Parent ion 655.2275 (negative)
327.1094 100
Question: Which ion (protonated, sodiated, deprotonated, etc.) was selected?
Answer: [2M-H]-
Question: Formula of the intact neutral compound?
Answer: C16H16N4O4
Question: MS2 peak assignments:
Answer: 327.1094 C16H15N4O4-
Question: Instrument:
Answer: Bruker timsTOF Pro 2
Question: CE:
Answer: 20 eV
Question: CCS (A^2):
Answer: 256.3
